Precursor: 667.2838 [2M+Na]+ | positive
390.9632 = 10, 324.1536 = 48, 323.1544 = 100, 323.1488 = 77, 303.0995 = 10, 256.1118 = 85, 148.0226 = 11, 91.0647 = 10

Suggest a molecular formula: C15H22N4O2S. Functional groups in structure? sulfonamide; piperidine; pyrazole. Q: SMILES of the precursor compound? CC(C)n1cc(S(=O)(=O)N2CCC(n3cccc3)CC2)cn1. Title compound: 1-{[1-(propan-2-yl)-1H-pyrazol-4-yl]sulfonyl}-4-(1H-pyrrol-1-yl)piperidine. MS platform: Bruker timsTOF Pro 2. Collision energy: 40 eV. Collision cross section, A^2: 251.9.
